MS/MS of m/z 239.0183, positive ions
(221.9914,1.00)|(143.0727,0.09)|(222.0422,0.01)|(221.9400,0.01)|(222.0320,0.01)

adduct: [M+H]+
formula: C10H11BrN2
fragments: 221.9914 C10H9BrN+, 143.0727 C10H9N+
neutral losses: H3N (ammonia) to 221.9914
name: 2-(6-bromo-1H-indol-3-yl)ethanamine
smiles: NCCc1c[nH]c2cc(Br)ccc12
reported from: Didemnum candidum
instrument: Orbitrap ID-X
collision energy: 20% (normalized)
